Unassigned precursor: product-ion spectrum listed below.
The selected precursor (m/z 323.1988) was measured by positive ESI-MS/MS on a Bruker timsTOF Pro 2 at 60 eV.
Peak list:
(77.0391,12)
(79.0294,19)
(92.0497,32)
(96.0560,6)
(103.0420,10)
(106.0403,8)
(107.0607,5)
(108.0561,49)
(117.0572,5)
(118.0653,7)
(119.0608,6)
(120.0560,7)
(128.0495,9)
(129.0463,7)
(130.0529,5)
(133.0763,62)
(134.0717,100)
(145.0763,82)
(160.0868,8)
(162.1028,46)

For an [M+H]+ ion, the uncharged species has mass 323.1988 - 1.0073 = 322.1915 Da.
Q: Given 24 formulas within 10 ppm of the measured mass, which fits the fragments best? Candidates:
C15H23FN6O -0.7 ppm, 100%
C18H22N6 +2.9 ppm, 99%
C15H26N6S -7.6 ppm, 99%
Coverage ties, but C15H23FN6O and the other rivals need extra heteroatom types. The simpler C18H22N6 is right (+2.9 ppm; RDBE 11).
Main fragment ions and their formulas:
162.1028 C9H12N3+, loss of C9H11N3
145.0763 C9H9N2+, loss of C9H14N4
134.0717 C7H8N3+, loss of C11H15N3
133.0763 C8H9N2+, loss of C10H14N4
128.0495 C9H6N+, loss of C9H17N5
108.0561 C5H6N3+, loss of C13H17N3
92.0497 C6H6N+, loss of C12H17N5
79.0294 C4H3N2+, loss of C14H20N4
77.0391 C6H5+, loss of C12H18N6; phenyl
Substructures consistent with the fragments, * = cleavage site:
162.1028 *C1CCCN(c2ncccn2)C1
145.0763 *Cc1nc2ccccc2n1C
133.0763 *c1nc2ccccc2n1C
79.0294 *c1ncccn1
Hence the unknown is Cn1c(CNC2CCCN(c3ncccn3)C2)nc2ccccc21, corresponding to C18H22N6.
